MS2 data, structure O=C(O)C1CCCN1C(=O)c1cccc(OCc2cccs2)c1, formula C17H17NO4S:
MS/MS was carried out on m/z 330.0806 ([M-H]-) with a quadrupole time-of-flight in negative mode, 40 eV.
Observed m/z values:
(82.9956 3.6%) C4H3S-
(92.0272 5.9%) C6H4O-
(188.0721 39.5%) C11H10NO2-
(190.0875 100.0%) C11H12NO2-
(216.0673 4.4%) C12H10NO3-
